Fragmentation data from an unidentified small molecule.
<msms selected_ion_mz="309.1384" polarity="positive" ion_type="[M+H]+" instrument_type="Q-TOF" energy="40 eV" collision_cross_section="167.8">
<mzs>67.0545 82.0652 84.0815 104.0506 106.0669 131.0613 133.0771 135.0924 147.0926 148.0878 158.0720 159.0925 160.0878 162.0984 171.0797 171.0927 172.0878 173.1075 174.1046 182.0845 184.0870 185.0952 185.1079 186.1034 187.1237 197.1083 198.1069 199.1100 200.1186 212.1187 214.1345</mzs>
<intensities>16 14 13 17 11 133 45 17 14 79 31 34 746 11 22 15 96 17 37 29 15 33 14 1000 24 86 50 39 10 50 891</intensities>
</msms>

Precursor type [M+H]+; M(neutral) = 309.1384 - 1.0073 = 308.1311 Da.
Formula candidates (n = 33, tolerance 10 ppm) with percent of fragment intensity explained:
C12H14F2N8 +0.6 ppm, 100%
C14H20N4O2S +1.4 ppm, 100%
C9H15F3N8O -3.1 ppm, 100%
Fragment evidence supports C14H20N4O2S and C12H14F2N8 equally; accepted formula C14H20N4O2S at +1.4 ppm with RDBE 7.
Observed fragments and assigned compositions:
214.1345 C13H16N3+, loss of CH5NO2S
212.1187 C13H14N3+, loss of CH7NO2S
198.1069 C9H16N3S+, loss of C5H5NO2
197.1083 C13H13N2+, loss of CH8N2O2S
186.1034 C11H12N3+, loss of C3H9NO2S
172.0878 C10H10N3+, loss of C4H11NO2S
160.0878 C9H10N3+, loss of C5H11NO2S
148.0878 C8H10N3+, loss of C6H11NO2S
131.0613 C8H7N2+, loss of C6H14N2O2S
The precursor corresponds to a C14H20N4O2S species with structure Cc1cc(C)c(C#N)c(N2CCCC(NS(C)(=O)=O)C2)n1.
